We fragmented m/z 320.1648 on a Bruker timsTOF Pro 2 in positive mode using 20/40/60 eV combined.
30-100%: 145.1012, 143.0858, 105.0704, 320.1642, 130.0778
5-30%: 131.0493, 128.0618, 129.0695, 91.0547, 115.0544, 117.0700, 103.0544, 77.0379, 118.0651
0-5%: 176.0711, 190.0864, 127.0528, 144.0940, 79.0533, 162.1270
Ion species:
[M+H-H2O]+
Elemental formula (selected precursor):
C21H22NO2+
Major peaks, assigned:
145.1012 C11H13+, 143.0858 C11H11+, 105.0704 C8H9+
Which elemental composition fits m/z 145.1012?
C11H13+
Can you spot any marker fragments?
91.0547 = benzyl/tropylium; 77.0379 = phenyl
What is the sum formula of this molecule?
C21H23NO3
Write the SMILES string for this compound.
Cc1cccc(CC2CN(C(=O)CC(C(=O)O)c3ccccc3)C2)c1
